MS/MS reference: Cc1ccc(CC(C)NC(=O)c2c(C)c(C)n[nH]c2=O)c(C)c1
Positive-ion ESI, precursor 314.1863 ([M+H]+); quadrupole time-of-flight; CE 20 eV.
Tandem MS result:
• 119.087; 421 C9H11+
• 147.118; 999 C11H15+
• 151.051; 69 C7H7N2O2+
• 168.077; 92 C7H10N3O2+
• 314.188; 85 C18H24N3O2+
